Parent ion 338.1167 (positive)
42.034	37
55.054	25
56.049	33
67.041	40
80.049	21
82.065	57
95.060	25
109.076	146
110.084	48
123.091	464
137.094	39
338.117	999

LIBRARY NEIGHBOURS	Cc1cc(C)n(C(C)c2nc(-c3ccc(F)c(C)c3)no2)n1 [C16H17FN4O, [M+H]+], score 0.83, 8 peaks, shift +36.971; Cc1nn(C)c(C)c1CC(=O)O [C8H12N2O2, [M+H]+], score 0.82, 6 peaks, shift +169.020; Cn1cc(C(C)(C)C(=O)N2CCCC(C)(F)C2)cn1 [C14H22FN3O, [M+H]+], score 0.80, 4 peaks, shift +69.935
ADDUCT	[M+H]+
CANDIDATE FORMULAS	C15H19N3O4S (-0.6 ppm), C13H21FNO6P (+1.1 ppm), C23H15NO2 (-2.5 ppm), C8H22ClFN5O4P (+3.6 ppm), C17H20ClNO4 (+4.0 ppm); 36 CHNOPSFCl formulas within 5 ppm
FORMULA	C15H19N3O4S
SMILES	COC(=O)c1ccc(S(=O)(=O)NCCc2cc(C)n(C)n2)cc1
INSTRUMENT	Orbitrap ID-X, MSn scans merged into one pseudo-MS2
COLLISION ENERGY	NCE 15/20/40/45/60 merged
